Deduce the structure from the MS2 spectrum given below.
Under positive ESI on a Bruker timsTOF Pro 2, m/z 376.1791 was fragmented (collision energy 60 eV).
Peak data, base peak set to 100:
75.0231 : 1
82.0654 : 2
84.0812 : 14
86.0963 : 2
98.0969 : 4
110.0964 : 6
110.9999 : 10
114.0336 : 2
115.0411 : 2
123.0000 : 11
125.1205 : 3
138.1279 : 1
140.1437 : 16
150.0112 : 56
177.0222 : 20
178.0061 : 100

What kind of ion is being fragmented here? [M+H]+
Assigned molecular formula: C20H26ClN3O2
Which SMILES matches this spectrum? c1(Cl)ccccc1-c1noc(C)c1C(=O)NC1CCN(CC(C)C)CC1
